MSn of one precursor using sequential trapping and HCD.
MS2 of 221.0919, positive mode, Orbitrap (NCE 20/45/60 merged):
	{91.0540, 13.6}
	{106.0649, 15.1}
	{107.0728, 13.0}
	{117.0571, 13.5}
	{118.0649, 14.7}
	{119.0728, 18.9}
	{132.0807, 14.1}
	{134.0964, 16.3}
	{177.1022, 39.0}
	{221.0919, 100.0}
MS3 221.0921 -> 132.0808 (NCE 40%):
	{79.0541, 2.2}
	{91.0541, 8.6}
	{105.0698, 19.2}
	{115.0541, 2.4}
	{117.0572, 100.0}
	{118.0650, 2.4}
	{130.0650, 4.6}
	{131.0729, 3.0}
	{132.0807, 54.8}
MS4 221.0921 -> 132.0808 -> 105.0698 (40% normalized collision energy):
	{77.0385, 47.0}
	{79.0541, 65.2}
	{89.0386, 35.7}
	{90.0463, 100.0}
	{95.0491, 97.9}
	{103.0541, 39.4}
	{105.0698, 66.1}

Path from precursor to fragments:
C11H13N2O3+ -(C2H3NO3)-> C9H10N+ -(CHN)-> C8H9+
adduct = [M+H]+
formula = C11H12N2O3
smiles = Cc1cc(C(=O)O)ccc1N1CCNC1=O
